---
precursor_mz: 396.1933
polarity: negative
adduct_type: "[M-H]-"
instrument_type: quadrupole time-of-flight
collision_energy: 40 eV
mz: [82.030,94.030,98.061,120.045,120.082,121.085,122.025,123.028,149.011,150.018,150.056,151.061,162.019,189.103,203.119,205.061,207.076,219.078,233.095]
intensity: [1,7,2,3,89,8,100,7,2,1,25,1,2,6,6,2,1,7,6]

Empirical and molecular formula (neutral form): C22H27N3O4
Structure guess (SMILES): CCc1ccc(NC(=O)CN(CC)CC(=O)Nc2ccc3c(c2)OCCO3)cc1
